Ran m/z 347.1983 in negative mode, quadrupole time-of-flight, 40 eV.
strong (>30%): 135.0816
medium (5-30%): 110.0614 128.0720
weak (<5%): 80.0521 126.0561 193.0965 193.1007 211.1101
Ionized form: [M-H]-
What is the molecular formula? C19H28N2O4
Structure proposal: Cc1cc(C)c(C)c(OCCC(=O)NCC2(C(N)=O)CCOCC2)c1
